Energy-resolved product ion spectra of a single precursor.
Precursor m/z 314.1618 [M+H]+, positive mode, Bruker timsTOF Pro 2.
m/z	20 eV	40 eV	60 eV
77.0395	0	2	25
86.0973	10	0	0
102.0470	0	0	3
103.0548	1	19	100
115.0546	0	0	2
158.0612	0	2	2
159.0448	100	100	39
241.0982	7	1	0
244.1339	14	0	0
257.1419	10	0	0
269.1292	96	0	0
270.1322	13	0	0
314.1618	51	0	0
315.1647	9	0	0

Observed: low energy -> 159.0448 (C10H7O2+) base peak; high energy -> 103.0548 (C8H7+) base peak.
Question: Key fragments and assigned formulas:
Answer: 244.1339 C15H18NO2+; 159.0448 C10H7O2+; 103.0548 C8H7+; 77.0395 C6H5+
Question: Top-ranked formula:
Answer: C16H19N5O2
Question: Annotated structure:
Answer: CCN(CC(C)c1nn[nH]n1)C(=O)c1cc2cccc(C)c2o1
Question: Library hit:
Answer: N-ethyl-7-methyl-N-[2-(2H-1,2,3,4-tetrazol-5-yl)propyl]-1-benzofuran-2-carboxamide
